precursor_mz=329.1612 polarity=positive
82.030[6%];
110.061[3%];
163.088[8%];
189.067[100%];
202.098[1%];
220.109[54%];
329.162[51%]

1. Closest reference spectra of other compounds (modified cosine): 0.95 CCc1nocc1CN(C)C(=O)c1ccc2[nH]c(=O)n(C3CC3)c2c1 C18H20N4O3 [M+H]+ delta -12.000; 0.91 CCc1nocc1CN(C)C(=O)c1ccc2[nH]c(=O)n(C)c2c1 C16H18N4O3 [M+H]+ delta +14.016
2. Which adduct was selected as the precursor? [M+H]+
3. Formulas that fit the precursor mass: C17H20N4O3 (+1.2 ppm), C12H20F4N4O2 (+5.1 ppm), C14H26F2O4S (+5.9 ppm), C15H17FN8 (-6.4 ppm); 46 CHNOPSFCl formulas within 10 ppm
4. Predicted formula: C17H20N4O3
5. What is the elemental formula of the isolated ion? C17H21N4O3+
6. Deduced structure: CCc1nocc1CN(C)C(=O)c1ccc2[nH]c(=O)n(CC)c2c1
7. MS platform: Bruker timsTOF Pro 2
8. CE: 20 eV
9. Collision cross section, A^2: 182.8
